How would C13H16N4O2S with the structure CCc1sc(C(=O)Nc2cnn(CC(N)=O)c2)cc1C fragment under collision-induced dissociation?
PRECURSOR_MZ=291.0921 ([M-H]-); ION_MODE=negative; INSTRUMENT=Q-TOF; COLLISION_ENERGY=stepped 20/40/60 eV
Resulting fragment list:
       peak        mass Intensity %  annotation
-----------------------------------------------
          1     70.9963           2
          2    108.0205          10    C4H2N3O-
          3    110.0194           4      C6H6S-
          4    125.0430          38      C7H9S-
          5    165.0417          83   C6H5N4O2-
          6    233.0634          12
          7    248.0861           3 C12H14N3OS-
          8    291.0931         100 C13H15N4O2S-
